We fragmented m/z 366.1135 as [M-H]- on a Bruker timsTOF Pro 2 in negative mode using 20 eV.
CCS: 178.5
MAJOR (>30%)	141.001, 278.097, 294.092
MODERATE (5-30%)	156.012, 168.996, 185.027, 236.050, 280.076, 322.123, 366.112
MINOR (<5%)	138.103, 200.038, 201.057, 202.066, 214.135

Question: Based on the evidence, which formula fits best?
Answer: C16H21N3O5S
Question: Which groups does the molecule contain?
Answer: carboxylic acid; sulfonamide; benzene ring; pyrazole
Question: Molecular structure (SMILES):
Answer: CCOc1ccc(S(=O)(=O)Nc2cc(C)n(C(C)C)n2)cc1C(=O)O
